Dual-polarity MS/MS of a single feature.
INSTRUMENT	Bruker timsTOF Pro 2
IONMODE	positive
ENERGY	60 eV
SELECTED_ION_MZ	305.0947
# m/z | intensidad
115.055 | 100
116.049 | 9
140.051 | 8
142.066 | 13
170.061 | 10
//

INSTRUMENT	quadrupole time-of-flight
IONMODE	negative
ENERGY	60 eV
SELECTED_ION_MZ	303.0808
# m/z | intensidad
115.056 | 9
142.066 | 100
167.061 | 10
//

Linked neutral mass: 304.0874 from 305.0947 as [M+H]+; 304.0881 from 303.0808 as [M-H]-
What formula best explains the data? C15H16N2O3S
Dominant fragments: from the [M+H]+ precursor, 170.061 C11H8NO+, 142.066 C10H8N+, 140.051 C10H6N+
Connectivity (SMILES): O=C(NC1CCS(=O)(=O)C1)c1c[nH]cc1-c1ccccc1
